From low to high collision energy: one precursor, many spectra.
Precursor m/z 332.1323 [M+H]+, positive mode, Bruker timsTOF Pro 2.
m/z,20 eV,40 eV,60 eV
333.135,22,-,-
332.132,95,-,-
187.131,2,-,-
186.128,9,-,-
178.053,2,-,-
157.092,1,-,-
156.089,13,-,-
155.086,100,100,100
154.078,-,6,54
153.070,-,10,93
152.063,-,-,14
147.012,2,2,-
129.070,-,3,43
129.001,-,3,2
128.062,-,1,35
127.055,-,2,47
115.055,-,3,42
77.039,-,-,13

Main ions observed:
155.086 C12H11+; 154.078 C12H10+; 153.070 C12H9+; 152.063 C12H8+; 129.070 C10H9+; 128.062 C10H8+; 127.055 C10H7+; 77.039 C6H5+
Composition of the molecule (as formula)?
C18H21NO3S
Candidate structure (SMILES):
C(CN(C)C(=O)C1CCS(=O)(=O)C1)c1cccc2ccccc12
